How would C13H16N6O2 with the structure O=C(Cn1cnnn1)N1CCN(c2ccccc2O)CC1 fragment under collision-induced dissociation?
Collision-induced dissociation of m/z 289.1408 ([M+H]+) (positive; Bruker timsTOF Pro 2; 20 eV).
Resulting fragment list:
> 30 %: 204.113 / 177.102
5–30 %: 261.135 / 233.140 / 176.094 / 175.087 / 148.076 / 122.060
